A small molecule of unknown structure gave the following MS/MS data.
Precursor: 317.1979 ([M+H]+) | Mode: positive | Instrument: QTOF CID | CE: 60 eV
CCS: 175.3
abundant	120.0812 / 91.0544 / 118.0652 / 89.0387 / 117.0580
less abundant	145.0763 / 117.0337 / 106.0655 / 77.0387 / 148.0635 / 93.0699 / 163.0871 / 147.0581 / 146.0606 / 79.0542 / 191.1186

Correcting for [M+H]+, the parent compound comes out at 317.1979 - 1.0073 = 316.1906 Da.
Considering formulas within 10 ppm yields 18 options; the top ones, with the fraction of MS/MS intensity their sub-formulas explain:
C10H24N10S 0.0 ppm, 79%
C17H24N4O2 +2.2 ppm, 97%
C10H21FN10O +7.1 ppm, 85%
C12H22F2N8 -9.3 ppm, 76%
C15H23F3N4 +9.9 ppm, 76%
Fragment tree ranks C17H24N4O2 first (+2.2 ppm, RDBE 8).
The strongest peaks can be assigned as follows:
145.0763 C9H9N2+, loss of C8H16N2O2
120.0812 C8H10N+, loss of C9H15N3O2
118.0652 C8H8N+, loss of C9H17N3O2
117.0580 C8H7N+, loss of C9H18N3O2
117.0337 C8H5O+, loss of C9H20N4O
106.0655 C7H8N+, loss of C10H17N3O2
91.0544 C7H7+, loss of C10H18N4O2
89.0387 C7H5+, loss of C10H20N4O2
77.0387 C6H5+, loss of C11H20N4O2; phenyl
Substructure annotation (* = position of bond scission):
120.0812 *CNc1cc(*)ccc1C
118.0652 *CNc1cc(*)ccc1C
117.0580 *CNc1cc(*)ccc1C
117.0337 *C(=O)c1ccc(C)c(*)c1
Hence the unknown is CCCCc1noc(CNc2cc(C(=O)NCC)ccc2C)n1, corresponding to C17H24N4O2.
